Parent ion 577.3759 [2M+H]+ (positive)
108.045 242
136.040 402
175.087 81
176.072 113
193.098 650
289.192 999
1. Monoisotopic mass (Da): 288.1838
2. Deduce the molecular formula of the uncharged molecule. C17H24N2O2
3. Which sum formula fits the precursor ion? C34H49N4O4+
4. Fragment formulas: 289.192 C17H25N2O2+; 193.098 C10H13N2O2+; 176.072 C10H10NO2+; 136.040 C7H6NO2+; 108.045 C6H6NO+
5. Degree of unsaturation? 7
6. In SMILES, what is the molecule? Oc1cc(C)cc(C(=O)N(C2CCC(C)CC2)C2CC2)n1
7. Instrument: Bruker timsTOF Pro 2
8. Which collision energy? stepped 20/40/60 eV
9. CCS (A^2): 248.7
